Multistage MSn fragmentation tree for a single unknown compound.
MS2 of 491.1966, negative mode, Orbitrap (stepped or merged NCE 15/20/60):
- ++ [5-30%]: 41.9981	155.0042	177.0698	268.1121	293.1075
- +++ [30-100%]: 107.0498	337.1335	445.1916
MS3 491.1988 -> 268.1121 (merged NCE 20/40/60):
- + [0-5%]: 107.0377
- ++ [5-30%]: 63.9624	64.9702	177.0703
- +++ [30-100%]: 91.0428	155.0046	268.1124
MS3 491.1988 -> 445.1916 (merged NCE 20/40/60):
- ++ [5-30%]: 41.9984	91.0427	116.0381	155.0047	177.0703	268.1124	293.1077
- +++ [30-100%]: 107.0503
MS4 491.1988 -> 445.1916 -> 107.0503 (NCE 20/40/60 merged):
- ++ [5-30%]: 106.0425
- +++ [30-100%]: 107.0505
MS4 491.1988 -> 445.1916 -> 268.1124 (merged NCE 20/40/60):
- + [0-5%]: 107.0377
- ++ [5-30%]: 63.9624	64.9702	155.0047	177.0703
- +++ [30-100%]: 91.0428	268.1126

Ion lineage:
C23H31N4O6S- -(C11H13NO4)-> C12H18N3O2S-
C23H31N4O6S- -(CH2O2)-> C22H29N4O4S- -(C15H22N4O3S)-> C7H7O-
C23H31N4O6S- -(CH2O2)-> C22H29N4O4S- -(C10H11NO2)-> C12H18N3O2S-
ADDUCT	[M+HCOO]-
FORMULA	C22H30N4O4S
SMILES	c1(S(=O)(=O)N2CCCN(C)CC2)cccc(NC(=O)NCCOc2ccccc2C)c1
